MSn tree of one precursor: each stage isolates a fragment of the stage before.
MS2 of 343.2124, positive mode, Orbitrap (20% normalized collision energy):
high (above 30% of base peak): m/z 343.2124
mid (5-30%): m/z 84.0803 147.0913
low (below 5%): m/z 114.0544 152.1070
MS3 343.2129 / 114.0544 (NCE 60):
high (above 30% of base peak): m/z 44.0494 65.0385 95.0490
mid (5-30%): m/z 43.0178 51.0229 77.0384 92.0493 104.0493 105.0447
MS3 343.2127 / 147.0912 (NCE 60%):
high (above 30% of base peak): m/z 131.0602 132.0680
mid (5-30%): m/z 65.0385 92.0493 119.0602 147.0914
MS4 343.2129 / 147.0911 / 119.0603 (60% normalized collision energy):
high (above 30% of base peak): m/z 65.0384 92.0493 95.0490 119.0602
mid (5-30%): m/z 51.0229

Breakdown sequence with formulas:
C19H27N4O2+, minus C14H19N3 gives C5H8NO2+
C19H27N4O2+, minus C10H16N2O2 gives C9H11N2+, minus C2H4 gives C7H7N2+
Anyone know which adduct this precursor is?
[M+H]+
Which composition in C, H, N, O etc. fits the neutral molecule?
C19H26N4O2
Resolved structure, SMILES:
C1CN(C(=O)C(C)NC(C)=O)CCC1n1c(CC)nc2ccccc21
